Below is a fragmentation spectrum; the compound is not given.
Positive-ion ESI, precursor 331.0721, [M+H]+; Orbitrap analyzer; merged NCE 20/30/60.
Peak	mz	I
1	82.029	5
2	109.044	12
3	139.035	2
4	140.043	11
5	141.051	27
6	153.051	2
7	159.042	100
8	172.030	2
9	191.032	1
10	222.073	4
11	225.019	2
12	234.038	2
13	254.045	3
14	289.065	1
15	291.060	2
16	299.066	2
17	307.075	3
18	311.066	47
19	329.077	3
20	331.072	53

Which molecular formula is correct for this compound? C14H13F3N2O2S
Suggested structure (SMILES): Cn1c(SCc2cccc(C(F)(F)F)c2)cc(=O)n(C)c1=O
